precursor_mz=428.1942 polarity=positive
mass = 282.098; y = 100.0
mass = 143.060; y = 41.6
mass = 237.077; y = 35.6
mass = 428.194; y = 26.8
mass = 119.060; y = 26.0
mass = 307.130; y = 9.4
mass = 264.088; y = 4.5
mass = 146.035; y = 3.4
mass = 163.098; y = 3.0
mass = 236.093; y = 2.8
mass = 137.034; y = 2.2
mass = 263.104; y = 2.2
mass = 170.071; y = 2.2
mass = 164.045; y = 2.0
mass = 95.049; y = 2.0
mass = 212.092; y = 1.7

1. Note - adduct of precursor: [M+H]+
2. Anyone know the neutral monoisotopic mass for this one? 427.1869
3. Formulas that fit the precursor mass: C22H21N9O (0.0 ppm), C18H32ClF2N3O2S (-0.6 ppm), C14H30F5N5S2 (+1.5 ppm), C14H30F4N3O5P (+2.3 ppm), C17H31ClFN3O6 (-3.8 ppm); 63 CHNOPSFCl formulas within 5 ppm
4. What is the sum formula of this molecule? C22H21N9O
5. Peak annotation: 307.130 C16H15N6O+, 264.088 C14H10N5O+
6. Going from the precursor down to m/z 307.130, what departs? C6H7N3
7. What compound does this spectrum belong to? N-PHENYL-6-{4-[4-(PYRIMIDIN-2-YL)PIPERAZINE-1-CARBONYL]-1H-IMIDAZOL-1-YL}PYRIMIDIN-4-AMINE
8. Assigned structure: O=C(c1cn(-c2cc(Nc3ccccc3)ncn2)cn1)N1CCN(c2ncccn2)CC1
9. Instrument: Orbitrap ID-X
10. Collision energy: stepped or merged NCE 20/30/60
